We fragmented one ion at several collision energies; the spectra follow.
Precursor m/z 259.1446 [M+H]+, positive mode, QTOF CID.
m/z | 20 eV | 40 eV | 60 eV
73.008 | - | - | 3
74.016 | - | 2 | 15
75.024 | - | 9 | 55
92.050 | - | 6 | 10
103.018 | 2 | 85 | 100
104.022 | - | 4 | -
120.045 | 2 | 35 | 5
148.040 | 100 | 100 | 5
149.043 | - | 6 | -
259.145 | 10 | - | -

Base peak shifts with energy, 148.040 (C8H6NO2+) first, then 103.018 (C7H3O+) at the top of the ramp.
Question: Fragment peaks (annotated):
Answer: 148.040 C8H6NO2+, 120.045 C7H6NO+, 103.018 C7H3O+, 75.024 C6H3+, 74.016 C6H2+
Question: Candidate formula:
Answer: C15H18N2O2
Question: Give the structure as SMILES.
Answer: CC1(C2(NC(=O)c3ccc(C(N)=O)cc3)CC2)CC1
